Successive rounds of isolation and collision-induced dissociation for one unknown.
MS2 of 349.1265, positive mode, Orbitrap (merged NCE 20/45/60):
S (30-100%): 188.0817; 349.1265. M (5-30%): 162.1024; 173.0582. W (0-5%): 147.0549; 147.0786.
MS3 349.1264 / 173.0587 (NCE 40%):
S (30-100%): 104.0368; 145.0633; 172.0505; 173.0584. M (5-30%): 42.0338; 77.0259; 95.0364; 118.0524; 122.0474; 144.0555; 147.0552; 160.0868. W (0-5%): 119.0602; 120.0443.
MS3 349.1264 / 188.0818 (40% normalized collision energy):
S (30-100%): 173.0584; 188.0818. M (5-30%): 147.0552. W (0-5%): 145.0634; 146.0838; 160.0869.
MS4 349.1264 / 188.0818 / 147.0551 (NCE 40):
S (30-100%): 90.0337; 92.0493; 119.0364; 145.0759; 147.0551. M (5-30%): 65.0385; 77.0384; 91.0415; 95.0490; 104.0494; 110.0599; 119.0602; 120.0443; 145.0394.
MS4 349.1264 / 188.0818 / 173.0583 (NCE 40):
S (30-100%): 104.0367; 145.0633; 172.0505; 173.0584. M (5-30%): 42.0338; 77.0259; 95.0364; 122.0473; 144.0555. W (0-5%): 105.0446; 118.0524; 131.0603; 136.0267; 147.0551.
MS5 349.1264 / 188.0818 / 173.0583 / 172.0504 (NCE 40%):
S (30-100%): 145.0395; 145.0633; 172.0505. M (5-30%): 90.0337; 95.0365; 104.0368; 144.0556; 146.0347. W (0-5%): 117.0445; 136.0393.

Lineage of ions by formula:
C17H16F3N4O+, minus C8H9F3N gives C9H7N3O+
C17H16F3N4O+, minus C7H6F3N gives C10H10N3O+, minus C2H3N gives C8H7N2O+
C17H16F3N4O+, minus C7H6F3N gives C10H10N3O+, minus CH3 gives C9H7N3O+, minus H gives C9H6N3O+
{"adduct": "[M+H]+", "formula": "C17H15F3N4O", "smiles": "Cc1nc2cc(NC(=O)Nc3cccc(C(F)(F)F)c3)ccc2n1C"}
